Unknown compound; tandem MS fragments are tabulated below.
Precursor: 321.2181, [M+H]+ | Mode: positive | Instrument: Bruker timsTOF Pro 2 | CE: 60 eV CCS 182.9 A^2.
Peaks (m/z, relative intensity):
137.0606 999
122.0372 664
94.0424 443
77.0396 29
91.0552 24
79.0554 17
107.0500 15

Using [M+H]+, the arithmetic 321.2181 - 1.0073 gives 320.2108 Da for M.
15 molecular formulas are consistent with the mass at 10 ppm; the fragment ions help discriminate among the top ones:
C11H28N8OS +0.5 ppm, 97%
C15H29FN2O4 -1.0 ppm, 100%
C18H28N2O3 +2.6 ppm, 100%
Equal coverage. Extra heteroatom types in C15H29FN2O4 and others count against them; C18H28N2O3 stands (+2.6 ppm, RDBE 6).
Going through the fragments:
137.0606 C8H9O2+, loss of C10H20N2O
122.0372 C7H6O2+, loss of C11H23N2O
94.0424 C6H6O+, loss of C12H23N2O2
Q: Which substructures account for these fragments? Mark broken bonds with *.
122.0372 *Oc1ccc(*)cc1OC
Formula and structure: C18H28N2O3; CCOc1ccc(CNCC2CN(C3CC3)CCO2)cc1OC
